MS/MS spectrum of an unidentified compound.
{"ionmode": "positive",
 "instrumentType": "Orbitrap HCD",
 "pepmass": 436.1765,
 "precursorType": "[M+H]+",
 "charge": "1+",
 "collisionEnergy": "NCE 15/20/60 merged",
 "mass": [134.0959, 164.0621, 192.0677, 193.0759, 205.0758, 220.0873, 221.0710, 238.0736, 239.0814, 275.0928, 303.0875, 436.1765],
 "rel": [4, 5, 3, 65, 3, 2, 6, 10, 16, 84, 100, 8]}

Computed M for [M+H]+: 436.1765 - 1.0073 = 435.1692
Of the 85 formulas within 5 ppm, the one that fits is C26H21N5O2 (-0.7 ppm, RDBE 19).
Sub-formulas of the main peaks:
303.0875 C17H11N4O2+, loss of C9H11N
275.0928 C16H11N4O+, loss of C10H11NO
134.0959 C9H12N+, loss of C17H10N4O2
Solution: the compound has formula C26H21N5O2 and SMILES O=C(Cn1ncn2nc(-c3cccc4ccccc34)cc2c1=O)N1CCCc2ccccc21.
